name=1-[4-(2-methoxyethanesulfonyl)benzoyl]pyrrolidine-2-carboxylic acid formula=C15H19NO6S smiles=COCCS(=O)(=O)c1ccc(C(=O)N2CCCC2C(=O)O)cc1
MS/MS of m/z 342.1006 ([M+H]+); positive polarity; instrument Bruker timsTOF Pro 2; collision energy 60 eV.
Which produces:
big peaks [> 30 %]: 77.040 [C6H5+] 105.035 [C7H5O+] 121.029
mid-size peaks [5–30 %]: 73.008 [C6H+] 75.024 [C6H3+] 89.039 [C7H5+] 92.027 93.037 104.027 107.050 [C7H7O+]
small peaks [≤ 5 %]: 123.044 135.044
Collision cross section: 175.8
